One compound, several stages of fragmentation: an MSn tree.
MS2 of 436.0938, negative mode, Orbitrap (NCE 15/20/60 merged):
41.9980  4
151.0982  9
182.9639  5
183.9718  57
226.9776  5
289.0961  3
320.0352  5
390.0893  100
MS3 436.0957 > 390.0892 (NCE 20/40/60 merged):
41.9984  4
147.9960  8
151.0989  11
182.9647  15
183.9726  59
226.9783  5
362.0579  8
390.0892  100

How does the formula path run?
C19H20Cl2N5O3- -(CH2O2)-> C18H18Cl2N5O-
Question: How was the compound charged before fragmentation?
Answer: [M+HCOO]-
Question: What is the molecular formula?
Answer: C18H19Cl2N5O
Question: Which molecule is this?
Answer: 4,5-dichloro-2-[4-(4-ethyl-4H-1,2,4-triazol-3-yl)piperidine-1-carbonyl]-1H-indole
Question: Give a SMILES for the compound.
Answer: CCn1cnnc1C1CCN(C(=O)c2cc3c(Cl)c(Cl)ccc3[nH]2)CC1
